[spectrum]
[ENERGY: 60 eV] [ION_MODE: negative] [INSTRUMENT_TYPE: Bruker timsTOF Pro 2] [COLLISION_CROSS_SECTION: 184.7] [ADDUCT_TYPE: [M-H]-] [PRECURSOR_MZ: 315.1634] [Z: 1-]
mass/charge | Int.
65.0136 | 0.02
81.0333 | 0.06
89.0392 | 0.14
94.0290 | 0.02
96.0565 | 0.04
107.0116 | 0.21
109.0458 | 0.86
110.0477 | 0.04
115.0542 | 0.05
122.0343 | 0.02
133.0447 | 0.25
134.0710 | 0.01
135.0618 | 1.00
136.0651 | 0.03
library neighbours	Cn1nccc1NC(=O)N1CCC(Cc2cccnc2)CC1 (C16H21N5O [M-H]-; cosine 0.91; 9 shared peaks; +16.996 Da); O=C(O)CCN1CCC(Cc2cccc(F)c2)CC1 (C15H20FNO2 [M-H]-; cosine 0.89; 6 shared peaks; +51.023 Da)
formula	C17H21FN4O
precursor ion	C17H20FN4O-
smiles	Cn1nccc1NC(=O)N1CCC(Cc2cccc(F)c2)CC1
name	4-[(3-fluorophenyl)methyl]-N-(1-methyl-1H-pyrazol-5-yl)piperidine-1-carboxamide
